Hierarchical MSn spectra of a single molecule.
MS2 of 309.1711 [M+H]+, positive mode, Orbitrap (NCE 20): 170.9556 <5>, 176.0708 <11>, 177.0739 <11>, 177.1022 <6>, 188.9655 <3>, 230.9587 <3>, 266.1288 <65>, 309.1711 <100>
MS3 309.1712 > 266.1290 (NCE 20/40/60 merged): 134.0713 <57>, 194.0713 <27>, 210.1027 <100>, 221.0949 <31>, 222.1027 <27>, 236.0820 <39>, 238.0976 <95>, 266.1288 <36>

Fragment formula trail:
C18H21N4O+ -(C2H5N)-> C16H16N3O+
Candidate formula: C18H20N4O. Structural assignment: C1CN(C)Cc2c1nc(N)c(C#N)c2-c1ccccc1OCC.
